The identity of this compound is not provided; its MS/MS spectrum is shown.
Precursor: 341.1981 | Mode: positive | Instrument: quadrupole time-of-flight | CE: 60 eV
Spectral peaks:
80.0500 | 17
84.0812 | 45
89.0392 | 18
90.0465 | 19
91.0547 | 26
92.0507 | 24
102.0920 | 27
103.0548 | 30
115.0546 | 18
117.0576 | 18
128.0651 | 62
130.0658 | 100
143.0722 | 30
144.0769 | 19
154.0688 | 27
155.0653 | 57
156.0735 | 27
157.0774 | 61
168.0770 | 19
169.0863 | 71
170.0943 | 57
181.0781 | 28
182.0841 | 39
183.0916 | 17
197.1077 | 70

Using [M+H]+, the arithmetic 341.1981 - 1.0073 gives 340.1908 Da for M.
Elemental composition C19H24N4O2 (+2.6 ppm, RDBE 10), picked from 37 formulas within 10 ppm.
Interpreting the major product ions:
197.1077 C13H13N2+, loss of C6H12N2O2
182.0841 C12H10N2+, loss of C7H15N2O2
181.0781 C12H9N2+, loss of C7H16N2O2
157.0774 C10H9N2+, loss of C9H16N2O2
84.0812 C5H10N+, loss of C14H15N3O2
Q: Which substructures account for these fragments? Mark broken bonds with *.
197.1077 *Cc1ccc(-n2ccc(C3CC3)n2)cc1
182.0841 *c1ccc(-n2ccc(C3CC3)n2)cc1
181.0781 *c1ccc(-n2ccc(C3CC3)n2)cc1
157.0774 *Cc1ccc(-n2ccc(*)n2)cc1
It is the C19H24N4O2 compound drawn as c1cn(-c2ccc(CNC(=O)N3CCCC3CO)cc2)nc1C1CC1.
